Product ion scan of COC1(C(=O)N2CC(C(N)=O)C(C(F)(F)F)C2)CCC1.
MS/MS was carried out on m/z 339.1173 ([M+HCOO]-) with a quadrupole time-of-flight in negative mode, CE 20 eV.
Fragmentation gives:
233.0934: 100 C12H13N2O3-, 273.1061: 100 C12H15F2N2O3-, 253.1000: 87, 128.0719: 23 C6H10NO2-, 293.1127: 18 C12H16F3N2O3-, 122.0239: 3 C6H4NO2-, 132.0268: 3 C5H4F2NO-, 112.0205: 2 C5H3FNO-
CCS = 169.8
